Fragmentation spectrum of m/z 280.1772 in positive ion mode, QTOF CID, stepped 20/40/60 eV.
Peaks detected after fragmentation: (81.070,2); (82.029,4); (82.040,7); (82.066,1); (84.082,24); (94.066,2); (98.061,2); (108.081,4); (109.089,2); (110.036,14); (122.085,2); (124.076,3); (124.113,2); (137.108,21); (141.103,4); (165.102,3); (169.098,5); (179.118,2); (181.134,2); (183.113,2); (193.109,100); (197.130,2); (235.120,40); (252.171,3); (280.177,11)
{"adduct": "[M+H]+", "formula": "C13H21N5O2", "fragments": "235.120 C11H15N4O2+, 193.109 C9H13N4O+, 84.082 C5H10N+", "smiles": "Cn1nncc1C(=O)N1CCCCC1CC(=O)NCC"}
